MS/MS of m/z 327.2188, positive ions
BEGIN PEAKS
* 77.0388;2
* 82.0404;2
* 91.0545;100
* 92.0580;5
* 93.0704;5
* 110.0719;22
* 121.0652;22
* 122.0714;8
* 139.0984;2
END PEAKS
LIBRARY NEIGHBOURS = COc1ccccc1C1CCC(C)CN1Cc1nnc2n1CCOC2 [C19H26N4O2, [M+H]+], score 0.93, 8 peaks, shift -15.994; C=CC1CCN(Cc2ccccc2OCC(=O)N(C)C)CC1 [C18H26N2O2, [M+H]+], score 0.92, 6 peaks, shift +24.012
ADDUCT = [M+H]+
NEUTRAL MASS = 326.2107
CANDIDATE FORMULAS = C19H26N4O (+2.6 ppm), C9H27FN10S (-3.0 ppm), C9H24F2N10O (+3.9 ppm); 20 CHNOPSFCl formulas within 10 ppm
FORMULA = C19H26N4O
FRAGMENTS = 121.0652 C8H9O+; 110.0719 C5H8N3+; 93.0704 C7H9+; 91.0545 C7H7+
DIAGNOSTIC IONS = 91.0545 = benzyl/tropylium
NAME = [cyclopentyl(2-methoxyphenyl)methyl]({5H,6H,7H-pyrrolo[2,1-c][1,2,4]triazol-3-yl}methyl)amine
SMILES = C1Cc2nnc(CNC(c3ccccc3OC)C3CCCC3)n2C1
INSTRUMENT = Bruker timsTOF Pro 2
COLLISION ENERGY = 60 eV
CCS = 178.1
